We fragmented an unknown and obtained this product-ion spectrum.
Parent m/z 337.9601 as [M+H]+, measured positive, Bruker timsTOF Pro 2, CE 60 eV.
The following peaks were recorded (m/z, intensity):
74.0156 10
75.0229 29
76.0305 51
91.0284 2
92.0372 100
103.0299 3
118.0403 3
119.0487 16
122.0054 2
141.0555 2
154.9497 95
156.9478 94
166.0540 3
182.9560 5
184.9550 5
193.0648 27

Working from [M+H]+: M = 337.9601 - 1.0073 = 336.9528 Da.
Allowing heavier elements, C12H8BrN3O2S fits at +2.3 ppm (RDBE 10).
Fragment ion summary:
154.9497 C6H4Br+, loss of C6H5N3O2S
92.0372 C5H4N2+, loss of C7H5BrNO2S
76.0305 C6H4+, loss of C6H5BrN3O2S
75.0229 C6H3+, loss of C6H6BrN3O2S
74.0156 C6H2+, loss of C6H7BrN3O2S
Fragment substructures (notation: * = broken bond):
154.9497 *c1ccccc1Br
92.0372 *Nc1cc(*)ccn1
76.0305 *c1ccccc1*
75.0229 *c1ccccc1*
So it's N#Cc1ccnc(NS(=O)(=O)c2ccccc2Br)c1, which fits C12H8BrN3O2S.
